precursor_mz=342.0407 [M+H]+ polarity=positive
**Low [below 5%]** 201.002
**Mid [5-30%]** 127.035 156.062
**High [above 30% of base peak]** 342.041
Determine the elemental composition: C14H14BrF2N3
Elucidated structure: Fc1ccc(CN2CC(Cn3cc(Br)cn3)C2)cc1F
Instrument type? Orbitrap ID-X
CE: NCE 20%
